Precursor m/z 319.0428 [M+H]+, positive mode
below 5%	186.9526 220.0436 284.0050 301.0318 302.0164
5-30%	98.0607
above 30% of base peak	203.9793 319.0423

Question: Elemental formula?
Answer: C11H14N2O5S2
Question: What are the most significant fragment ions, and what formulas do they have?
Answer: 301.0318 C11H13N2O4S2+; 284.0050 C11H10NO4S2+; 203.9793 C6H6NO3S2+; 98.0607 C5H8NO+
Question: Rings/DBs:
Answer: 6
Question: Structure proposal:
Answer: Cc1sc(C(=O)N2CCC(C(=O)O)C2)cc1S(N)(=O)=O
Question: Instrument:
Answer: Bruker timsTOF Pro 2
Question: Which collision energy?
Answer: 20 eV
